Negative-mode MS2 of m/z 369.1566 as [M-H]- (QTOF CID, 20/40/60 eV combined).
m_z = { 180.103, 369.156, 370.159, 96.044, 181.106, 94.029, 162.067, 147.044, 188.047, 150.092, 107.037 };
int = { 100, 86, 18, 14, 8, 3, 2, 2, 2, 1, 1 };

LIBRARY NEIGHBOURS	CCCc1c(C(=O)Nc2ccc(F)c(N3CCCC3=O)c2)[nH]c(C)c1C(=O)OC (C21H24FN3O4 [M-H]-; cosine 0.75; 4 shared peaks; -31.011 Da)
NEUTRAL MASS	370.1641
FORMULA	C19H22N4O4
FRAGMENTS	180.103 C10H14NO2-, 96.044 C5H6NO-
SMILES	Cn1nc(-c2ccco2)cc1NC(=O)N(Cc1ccco1)CC1CCCO1
